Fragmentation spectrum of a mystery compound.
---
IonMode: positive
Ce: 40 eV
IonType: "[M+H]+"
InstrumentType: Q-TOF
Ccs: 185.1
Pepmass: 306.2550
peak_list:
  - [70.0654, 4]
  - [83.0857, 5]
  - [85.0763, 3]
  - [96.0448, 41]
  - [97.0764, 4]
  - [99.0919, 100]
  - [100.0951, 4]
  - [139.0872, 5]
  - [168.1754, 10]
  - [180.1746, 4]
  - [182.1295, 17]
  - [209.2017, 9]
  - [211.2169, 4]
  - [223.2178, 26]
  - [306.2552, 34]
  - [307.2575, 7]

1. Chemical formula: C18H31N3O
2. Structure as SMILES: Cc1cc(CN2CCN(CC3CCC(C)(C)CC3)CC2)on1
